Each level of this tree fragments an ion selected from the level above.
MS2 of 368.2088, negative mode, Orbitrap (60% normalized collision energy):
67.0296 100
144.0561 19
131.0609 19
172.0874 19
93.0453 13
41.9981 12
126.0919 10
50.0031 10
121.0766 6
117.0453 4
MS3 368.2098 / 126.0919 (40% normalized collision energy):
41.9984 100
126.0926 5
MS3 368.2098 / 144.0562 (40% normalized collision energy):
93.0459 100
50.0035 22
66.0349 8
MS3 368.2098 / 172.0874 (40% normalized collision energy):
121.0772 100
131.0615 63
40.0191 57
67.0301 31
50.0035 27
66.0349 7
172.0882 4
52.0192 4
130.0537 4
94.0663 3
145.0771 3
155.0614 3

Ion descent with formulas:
C20H26N5O2-, minus C13H14N4O gives C7H12NO-
C20H26N5O2-, minus C12H20N2O2 gives C8H6N3-
C20H26N5O2-, minus C10H16N2O2 gives C10H10N3-
{"adduct": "[M-H]-", "formula": "C20H27N5O2", "smiles": "CC(CC(=O)NCc1cccnc1-n1ccnc1)NC(=O)C1CCCCC1"}
